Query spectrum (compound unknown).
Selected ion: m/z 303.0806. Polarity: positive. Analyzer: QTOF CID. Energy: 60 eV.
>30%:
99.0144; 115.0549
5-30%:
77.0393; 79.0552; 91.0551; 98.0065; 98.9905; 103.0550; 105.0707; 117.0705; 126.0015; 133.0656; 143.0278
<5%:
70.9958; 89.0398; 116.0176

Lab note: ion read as [M+H]+, so M = 303.0806 - 1.0073 = 302.0733 Da.
58 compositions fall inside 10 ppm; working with C15H14N2O3S (+2.7 ppm; RDBE 10).
Major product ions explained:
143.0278 C5H7N2OS+, loss of C10H8O2
133.0656 C9H9O+, loss of C6H6N2O2S
126.0015 C5H4NOS+, loss of C10H11NO2
117.0705 C9H9+, loss of C6H6N2O3S
115.0549 C9H7+, loss of C6H8N2O3S
105.0707 C8H9+, loss of C7H6N2O3S
99.0144 C4H5NS+, loss of C11H10NO3
91.0551 C7H7+, loss of C8H8N2O3S; benzyl/tropylium
77.0393 C6H5+, loss of C9H10N2O3S; phenyl
Give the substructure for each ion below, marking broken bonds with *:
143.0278 *NC(=O)Cc1cncs1
126.0015 *C(=O)Cc1cncs1
117.0705 *C1CC(*)c2ccccc21
115.0549 *C1CC(*)c2ccccc21
All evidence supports C15H14N2O3S with the connectivity C(=O)(Cc1cncs1)NC1CC(C(=O)O)c2ccccc21.
